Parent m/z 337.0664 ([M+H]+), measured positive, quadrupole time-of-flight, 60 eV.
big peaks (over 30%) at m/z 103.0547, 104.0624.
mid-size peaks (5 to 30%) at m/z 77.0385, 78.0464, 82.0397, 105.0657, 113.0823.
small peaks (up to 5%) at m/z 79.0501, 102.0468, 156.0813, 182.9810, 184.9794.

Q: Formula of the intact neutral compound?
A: C14H17BrN4O
Q: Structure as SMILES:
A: CC(=O)N(C)Cc1cn(C(C)c2ccccc2Br)nn1
Q: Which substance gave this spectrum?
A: N-({1-[1-(2-bromophenyl)ethyl]-1H-1,2,3-triazol-4-yl}methyl)-N-methylacetamide
